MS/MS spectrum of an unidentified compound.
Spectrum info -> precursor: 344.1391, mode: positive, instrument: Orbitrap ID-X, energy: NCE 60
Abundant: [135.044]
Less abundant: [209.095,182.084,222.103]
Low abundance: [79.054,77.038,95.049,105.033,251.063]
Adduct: [M+H]+
Neutral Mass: 343.1321
Precursor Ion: C21H18N3O2+
Fragments: 222.103 C14H12N3+, 209.095 C13H11N3+, 135.044 C8H7O2+, 79.054 C6H7+
Diagnostic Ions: 135.044 = methylenedioxybenzyl or methoxybenzoyl; 77.038 = phenyl
Formula: C21H17N3O2
Rdbe: 15
Groups: aniline nitrogen, benzene ring, imidazole
Smiles: c1cc(CNc2cccc(-c3nc4ccccc4[nH]3)c2)cc2c1OCO2
Name: 3-(1H-benzimidazol-2-yl)-N-(1,3-benzodioxol-5-ylmethyl)aniline
